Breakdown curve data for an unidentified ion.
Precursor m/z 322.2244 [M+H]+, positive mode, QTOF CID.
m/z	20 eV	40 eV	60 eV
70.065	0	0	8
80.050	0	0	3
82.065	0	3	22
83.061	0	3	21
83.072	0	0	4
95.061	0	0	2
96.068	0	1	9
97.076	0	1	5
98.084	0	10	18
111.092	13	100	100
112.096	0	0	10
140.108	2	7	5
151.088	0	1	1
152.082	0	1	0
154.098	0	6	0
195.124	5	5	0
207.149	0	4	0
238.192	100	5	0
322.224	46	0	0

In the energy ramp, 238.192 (C13H24N3O+) starts as the base peak and 111.092 (C6H11N2+) ends as it.
Major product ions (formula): 238.192 C13H24N3O+; 111.092 C6H11N2+; 98.084 C5H10N2+; 83.061 C4H7N2+; 82.065 C5H8N+. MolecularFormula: C16H27N5O2. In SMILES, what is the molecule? Cc1noc(C2CN(CC3CCCCN(C)C3=O)CCN2C)n1. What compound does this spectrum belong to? 1-methyl-3-{[4-methyl-3-(3-methyl-1,2,4-oxadiazol-5-yl)piperazin-1-yl]methyl}azepan-2-one.
